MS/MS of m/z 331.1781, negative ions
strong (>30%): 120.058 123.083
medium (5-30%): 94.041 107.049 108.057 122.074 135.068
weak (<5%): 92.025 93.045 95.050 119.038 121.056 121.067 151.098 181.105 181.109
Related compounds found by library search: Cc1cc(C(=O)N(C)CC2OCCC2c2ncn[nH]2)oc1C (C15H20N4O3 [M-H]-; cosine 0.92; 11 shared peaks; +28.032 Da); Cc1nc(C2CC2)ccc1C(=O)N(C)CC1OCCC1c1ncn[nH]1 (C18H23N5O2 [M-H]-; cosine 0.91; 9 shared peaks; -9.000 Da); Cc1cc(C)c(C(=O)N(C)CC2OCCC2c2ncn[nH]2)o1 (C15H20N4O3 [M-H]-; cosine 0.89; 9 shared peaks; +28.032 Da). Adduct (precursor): [M-H]-. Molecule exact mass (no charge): 332.1848. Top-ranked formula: C17H24N4O3. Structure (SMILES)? CCc1cc(C(=O)N(C)CC2OCCC2c2ncn[nH]2)oc1CC. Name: 4,5-diethyl-N-methyl-N-{[(2S,3S)-3-(1H-1,2,4-triazol-5-yl)oxolan-2-yl]methyl}furan-2-carboxamide. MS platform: Bruker timsTOF Pro 2. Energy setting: 60 eV. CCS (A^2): 181.2.
